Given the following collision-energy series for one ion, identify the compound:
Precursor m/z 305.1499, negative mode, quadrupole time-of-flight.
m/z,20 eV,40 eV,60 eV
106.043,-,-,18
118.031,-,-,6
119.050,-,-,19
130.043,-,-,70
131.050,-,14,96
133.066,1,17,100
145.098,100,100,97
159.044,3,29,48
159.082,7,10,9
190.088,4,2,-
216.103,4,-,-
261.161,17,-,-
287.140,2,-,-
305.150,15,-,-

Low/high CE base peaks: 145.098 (C6H13N2O2-) / 133.066 (C9H9O-).
What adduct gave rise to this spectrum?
[M-H]-
Which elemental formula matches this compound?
C16H22N2O4
Molecular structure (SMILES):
O1CCC(C(=O)N(CCN(C)C)CC(=O)O)c2ccccc21
